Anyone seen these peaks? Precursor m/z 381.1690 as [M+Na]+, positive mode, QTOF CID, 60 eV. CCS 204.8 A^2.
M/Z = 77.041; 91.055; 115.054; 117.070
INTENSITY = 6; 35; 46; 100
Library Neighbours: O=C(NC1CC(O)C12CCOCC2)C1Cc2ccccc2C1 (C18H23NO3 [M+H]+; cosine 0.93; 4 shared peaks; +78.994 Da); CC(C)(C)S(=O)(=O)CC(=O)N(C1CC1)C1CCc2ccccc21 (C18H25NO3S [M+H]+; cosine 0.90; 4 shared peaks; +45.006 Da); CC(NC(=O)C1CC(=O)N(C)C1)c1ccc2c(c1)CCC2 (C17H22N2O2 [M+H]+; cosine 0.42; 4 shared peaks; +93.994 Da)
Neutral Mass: 358.1794
Formula: C22H22N4O
Precursor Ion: C22H22N4NaO+
Fragments: 117.070 C9H9+; 115.054 C9H7+; 91.055 C7H7+
Smiles: C=Cc1ccc(Cn2c(=O)n3nc(CC(C)C)nc3c3ccccc32)cc1
